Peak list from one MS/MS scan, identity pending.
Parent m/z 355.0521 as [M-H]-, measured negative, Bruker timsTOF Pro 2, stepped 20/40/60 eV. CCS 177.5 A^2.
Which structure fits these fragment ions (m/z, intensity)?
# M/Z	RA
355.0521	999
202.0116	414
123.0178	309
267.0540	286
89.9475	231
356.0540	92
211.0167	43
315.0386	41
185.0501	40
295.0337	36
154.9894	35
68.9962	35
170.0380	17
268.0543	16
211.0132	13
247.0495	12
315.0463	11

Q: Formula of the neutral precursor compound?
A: C11H15F3N4O2S2
Q: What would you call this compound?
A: 2-{[5-(morpholin-4-yl)-1,3,4-thiadiazol-2-yl]sulfanyl}-N-(2,2,2-trifluoroethyl)propanamide
Q: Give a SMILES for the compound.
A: CC(Sc1nnc(N2CCOCC2)s1)C(=O)NCC(F)(F)F
